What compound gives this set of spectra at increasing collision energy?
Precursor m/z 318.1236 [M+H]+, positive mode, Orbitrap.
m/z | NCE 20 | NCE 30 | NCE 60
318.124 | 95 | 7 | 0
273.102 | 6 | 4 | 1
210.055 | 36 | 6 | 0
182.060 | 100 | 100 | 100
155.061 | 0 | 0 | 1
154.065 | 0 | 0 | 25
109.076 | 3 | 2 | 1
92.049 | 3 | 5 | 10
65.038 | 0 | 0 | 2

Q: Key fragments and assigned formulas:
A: 210.055 C13H8NO2+, 182.060 C12H8NO+, 154.065 C11H8N+, 92.049 C6H6N+
Q: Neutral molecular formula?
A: C19H15N3O2
Q: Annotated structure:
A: O=C(CN1C(=O)c2cccc3cccc1c23)NCc1cccnc1
